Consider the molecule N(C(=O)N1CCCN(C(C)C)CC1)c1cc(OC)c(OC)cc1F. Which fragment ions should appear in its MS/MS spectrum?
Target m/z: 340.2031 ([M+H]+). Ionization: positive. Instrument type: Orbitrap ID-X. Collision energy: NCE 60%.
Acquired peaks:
<peaks>
mz 44.0494 intensity 13 [C2H6N+]
mz 58.0649 intensity 85 [C3H8N+]
mz 72.0804 intensity 11 [C4H10N+]
mz 73.0756 intensity 14 [C3H9N2+]
mz 81.0443 intensity 36 [C4H5N2+]
mz 86.0961 intensity 14 [C5H12N+]
mz 91.0539 intensity 29 [C7H7+]
mz 100.1117 intensity 23 [C6H14N+]
mz 101.1069 intensity 85 [C5H13N2+]
mz 115.1225 intensity 16 [C6H15N2+]
mz 143.1539 intensity 100 [C8H19N2+]
mz 147.0801 intensity 61
</peaks>
